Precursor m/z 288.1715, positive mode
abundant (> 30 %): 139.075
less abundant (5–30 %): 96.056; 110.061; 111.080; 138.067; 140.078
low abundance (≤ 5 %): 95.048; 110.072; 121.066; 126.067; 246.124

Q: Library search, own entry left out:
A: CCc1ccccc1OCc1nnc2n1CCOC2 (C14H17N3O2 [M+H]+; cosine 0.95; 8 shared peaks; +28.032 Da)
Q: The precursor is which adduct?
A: [M+H]+
Q: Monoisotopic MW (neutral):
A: 287.1634
Q: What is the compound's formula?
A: C16H21N3O2
Q: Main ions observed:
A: 246.124 C13H16N3O2+, 138.067 C6H8N3O+, 96.056 C4H6N3+
Q: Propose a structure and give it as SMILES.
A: Cc1ccc(C(C)C)c(OCc2nnc3n2CCOC3)c1
Q: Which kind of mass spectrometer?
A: Bruker timsTOF Pro 2
Q: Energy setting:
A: 40 eV
Q: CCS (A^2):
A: 175.4
